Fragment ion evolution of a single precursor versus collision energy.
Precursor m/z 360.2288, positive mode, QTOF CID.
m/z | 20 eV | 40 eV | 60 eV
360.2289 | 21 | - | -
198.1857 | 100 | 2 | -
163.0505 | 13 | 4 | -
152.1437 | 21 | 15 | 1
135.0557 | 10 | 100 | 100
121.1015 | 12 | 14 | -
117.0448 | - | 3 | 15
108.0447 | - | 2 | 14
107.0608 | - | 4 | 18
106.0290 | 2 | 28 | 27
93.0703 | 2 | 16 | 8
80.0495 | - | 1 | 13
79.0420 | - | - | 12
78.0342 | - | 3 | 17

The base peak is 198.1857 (C12H24NO+) when the collision energy is low and 135.0557 (C7H7N2O+) when it is high.
Adduct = [M+H]+
Fragments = 198.1857 C12H24NO+; 163.0505 C8H7N2O2+; 152.1437 C10H18N+; 135.0557 C7H7N2O+; 121.1015 C9H13+; 117.0448 C7H5N2+; 108.0447 C6H6NO+; 107.0608 C6H7N2+
Formula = C20H29N3O3
Smiles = CCOC1CC(N(C)C(=O)CNC(=O)c2cccnc2)C12CCCCC2
